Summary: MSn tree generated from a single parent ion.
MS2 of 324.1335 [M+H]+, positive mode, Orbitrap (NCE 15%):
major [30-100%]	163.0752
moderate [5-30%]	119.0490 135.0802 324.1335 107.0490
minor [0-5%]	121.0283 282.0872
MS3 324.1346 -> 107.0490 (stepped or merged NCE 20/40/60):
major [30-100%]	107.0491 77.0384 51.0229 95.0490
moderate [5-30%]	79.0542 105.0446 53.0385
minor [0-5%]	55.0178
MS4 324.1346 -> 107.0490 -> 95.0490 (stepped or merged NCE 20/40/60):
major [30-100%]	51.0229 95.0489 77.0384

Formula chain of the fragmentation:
C18H18N3O3+ -(C11H11N3O2)-> C7H7O+ -(C)-> C6H7O+
formula: C18H17N3O3
name: N-(4-phenyl-1,2,5-oxadiazol-3-yl)-2-propoxybenzamide
smiles: CCCOc1ccccc1C(=O)Nc1nonc1-c1ccccc1
